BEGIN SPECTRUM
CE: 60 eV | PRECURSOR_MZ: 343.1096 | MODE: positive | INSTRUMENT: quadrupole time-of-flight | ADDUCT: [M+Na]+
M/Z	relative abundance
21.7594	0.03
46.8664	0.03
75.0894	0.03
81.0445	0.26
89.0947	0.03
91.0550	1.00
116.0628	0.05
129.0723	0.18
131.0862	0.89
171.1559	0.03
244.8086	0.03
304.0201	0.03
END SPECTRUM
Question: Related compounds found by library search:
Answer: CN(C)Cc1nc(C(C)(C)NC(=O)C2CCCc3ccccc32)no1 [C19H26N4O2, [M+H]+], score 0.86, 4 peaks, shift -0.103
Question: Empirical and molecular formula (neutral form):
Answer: C16H20N2O3S
Question: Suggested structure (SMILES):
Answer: CCCc1nc(CS(=O)(=O)C2CCCc3ccccc32)no1
